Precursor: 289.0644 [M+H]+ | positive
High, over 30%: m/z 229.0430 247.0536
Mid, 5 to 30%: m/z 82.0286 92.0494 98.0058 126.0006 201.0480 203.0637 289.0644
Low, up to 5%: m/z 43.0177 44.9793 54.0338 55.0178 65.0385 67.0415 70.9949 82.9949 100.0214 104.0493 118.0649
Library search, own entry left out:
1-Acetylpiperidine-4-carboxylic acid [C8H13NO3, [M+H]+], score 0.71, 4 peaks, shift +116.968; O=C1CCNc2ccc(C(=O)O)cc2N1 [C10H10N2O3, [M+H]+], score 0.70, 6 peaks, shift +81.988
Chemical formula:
C14H12N2O3S
Molecular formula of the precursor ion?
C14H13N2O3S+
Annotate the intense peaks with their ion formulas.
247.0536 C12H11N2O2S+; 229.0430 C12H9N2OS+; 203.0637 C11H11N2S+; 126.0006 C5H4NOS+; 92.0494 C6H6N+
Annotation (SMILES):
CC(=O)N(c1ccccc1)c1nc(C=CC(=O)O)cs1
Which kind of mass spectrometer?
Orbitrap ID-X, MSn scans merged into one pseudo-MS2
Which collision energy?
merged NCE 20/30/40/60
